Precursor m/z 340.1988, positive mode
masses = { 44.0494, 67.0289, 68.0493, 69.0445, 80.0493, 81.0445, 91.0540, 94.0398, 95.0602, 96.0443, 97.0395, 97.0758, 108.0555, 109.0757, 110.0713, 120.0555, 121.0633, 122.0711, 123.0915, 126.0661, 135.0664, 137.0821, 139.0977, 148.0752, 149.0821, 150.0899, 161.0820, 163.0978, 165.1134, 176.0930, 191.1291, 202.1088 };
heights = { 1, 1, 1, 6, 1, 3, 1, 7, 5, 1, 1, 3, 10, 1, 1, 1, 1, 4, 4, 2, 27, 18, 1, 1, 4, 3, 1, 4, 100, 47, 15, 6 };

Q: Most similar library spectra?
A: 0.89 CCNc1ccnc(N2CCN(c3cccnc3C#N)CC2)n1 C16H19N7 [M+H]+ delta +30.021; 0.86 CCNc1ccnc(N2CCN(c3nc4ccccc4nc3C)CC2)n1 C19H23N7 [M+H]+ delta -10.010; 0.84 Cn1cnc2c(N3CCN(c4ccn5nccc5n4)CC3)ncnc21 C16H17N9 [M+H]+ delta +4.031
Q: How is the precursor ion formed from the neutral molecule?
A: [M+H]+
Q: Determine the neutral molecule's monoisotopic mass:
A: 339.1920
Q: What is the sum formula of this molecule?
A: C16H21N9
Q: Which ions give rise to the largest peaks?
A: 191.1291 C10H15N4+; 176.0930 C8H10N5+; 165.1134 C8H13N4+; 137.0821 C6H9N4+; 135.0664 C6H7N4+
Q: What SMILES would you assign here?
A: Cc1nnc2c(N3CCN(c4nccc(NCC)n4)CC3)nccn12
Q: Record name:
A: N-ethyl-2-(4-{3-methyl-[1,2,4]triazolo[4,3-a]pyrazin-8-yl}piperazin-1-yl)pyrimidin-4-amine
Q: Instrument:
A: Orbitrap ID-X
Q: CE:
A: 60% (normalized)
